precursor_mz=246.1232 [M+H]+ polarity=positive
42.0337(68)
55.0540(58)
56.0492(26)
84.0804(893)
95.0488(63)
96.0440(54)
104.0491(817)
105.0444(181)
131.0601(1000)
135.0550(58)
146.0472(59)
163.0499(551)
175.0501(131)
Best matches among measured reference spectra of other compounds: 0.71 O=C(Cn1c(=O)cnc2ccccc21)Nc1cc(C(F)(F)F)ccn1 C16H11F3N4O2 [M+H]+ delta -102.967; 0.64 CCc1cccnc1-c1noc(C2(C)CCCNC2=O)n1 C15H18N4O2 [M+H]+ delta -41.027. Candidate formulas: C10H19ClF3N (+0.5 ppm), C8H16ClN7 (+1.4 ppm), C13H15N3O2 (-2.1 ppm), C5H17ClFN7O (-3.2 ppm), C8H15F4N3O (+3.3 ppm). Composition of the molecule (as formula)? C13H15N3O2. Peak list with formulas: 163.0499 C8H7N2O2+, 131.0601 C8H7N2+, 84.0804 C5H10N+. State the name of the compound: 2-(pyrrolidin-1-ylmethyl)imidazo[1,2-a]pyridine-8-carboxylic acid. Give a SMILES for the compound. O=C(O)c1cccn2cc(CN3CCCC3)nc12. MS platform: Orbitrap ID-X. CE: NCE 60.
